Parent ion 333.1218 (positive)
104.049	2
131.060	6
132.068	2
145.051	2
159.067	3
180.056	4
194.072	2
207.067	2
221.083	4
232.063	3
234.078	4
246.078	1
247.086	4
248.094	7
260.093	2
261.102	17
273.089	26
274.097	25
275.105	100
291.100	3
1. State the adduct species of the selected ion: [M+H]+
2. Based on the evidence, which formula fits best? C16H12N8O
3. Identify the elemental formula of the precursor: C16H13N8O+
4. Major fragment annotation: 248.094 C14H10N5+; 234.078 C13H8N5+; 232.063 C13H6N5+; 131.060 C8H7N2+
5. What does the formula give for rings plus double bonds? 15
6. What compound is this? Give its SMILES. Cc1nc2ccc(-n3c(-c4nonc4N)nc4cnccc43)cc2[nH]1
7. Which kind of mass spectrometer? Orbitrap ID-X
8. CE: NCE 60%
